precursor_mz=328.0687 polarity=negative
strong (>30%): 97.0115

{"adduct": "[M-H]-", "neutral_mass": "329.0756", "formula": "C14H19NO4S2", "smiles": "Cc1csc(S(=O)(=O)N2C(C(=O)O)CC3CCCCC32)c1", "name": "1-[(4-methylthiophen-2-yl)sulfonyl]-octahydro-1H-indole-2-carboxylic acid", "instrument": "Bruker timsTOF Pro 2", "collision_energy": "60 eV", "ccs": "173.0"}
